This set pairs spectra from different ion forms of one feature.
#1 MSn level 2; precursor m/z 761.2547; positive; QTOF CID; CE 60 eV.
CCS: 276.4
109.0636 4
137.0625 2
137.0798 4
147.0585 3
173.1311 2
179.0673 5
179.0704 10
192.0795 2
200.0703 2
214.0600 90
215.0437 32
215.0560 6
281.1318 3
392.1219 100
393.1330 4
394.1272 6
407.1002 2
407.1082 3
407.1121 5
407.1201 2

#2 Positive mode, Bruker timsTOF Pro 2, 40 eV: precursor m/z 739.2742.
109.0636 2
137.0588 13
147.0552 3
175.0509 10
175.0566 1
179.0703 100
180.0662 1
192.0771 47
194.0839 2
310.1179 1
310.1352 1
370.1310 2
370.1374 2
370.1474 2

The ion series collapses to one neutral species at 369.1327 from 761.2547 as [2M+Na]+, 369.1335 from 739.2742 as [2M+H]+.
Molecular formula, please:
C19H19N3O5
Exercise: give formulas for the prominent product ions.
from the [2M+Na]+ precursor, 392.1219 C19H19N3NaO5+, 214.0600 C11H8N3O2+, 179.0704 C10H11O3+, 109.0636 C7H9O+
2D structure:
COc1ccc(C(CC(=O)O)NC(=O)Cn2c(=O)[nH]c3ccccc32)cc1
